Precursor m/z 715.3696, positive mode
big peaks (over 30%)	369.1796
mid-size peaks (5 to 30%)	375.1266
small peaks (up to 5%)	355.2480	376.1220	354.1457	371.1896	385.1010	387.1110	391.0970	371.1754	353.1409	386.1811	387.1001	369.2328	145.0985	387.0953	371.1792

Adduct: [2M+Na]+
Formula: C19H26N2O4
Fragments: 369.1796 C19H26N2NaO4+
Rdbe: 8
Groups: amide, methoxy, benzene ring, furan
Smiles: CCN(CC(=O)NC(C)(C)C)C(=O)c1oc2ccccc2c1COC
Instrument: Bruker timsTOF Pro 2
Collision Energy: stepped 20/40/60 eV
Ccs: 267.0
